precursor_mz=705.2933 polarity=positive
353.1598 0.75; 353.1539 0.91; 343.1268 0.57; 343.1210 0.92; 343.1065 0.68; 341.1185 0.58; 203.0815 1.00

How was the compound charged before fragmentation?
[2M+H]+
Formula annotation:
C15H23F3N2O2S
List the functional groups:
nitrile; sulfonamide; trifluoromethyl
Structure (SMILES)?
CN(C1CCC(C(F)(F)F)CC1)S(=O)(=O)CC1(C#N)CCCC1
Name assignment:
1-(1-cyanocyclopentyl)-N-methyl-N-[(1s,4s)-4-(trifluoromethyl)cyclohexyl]methanesulfonamide
Instrument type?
Bruker timsTOF Pro 2
CE:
60 eV
CCS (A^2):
239.3
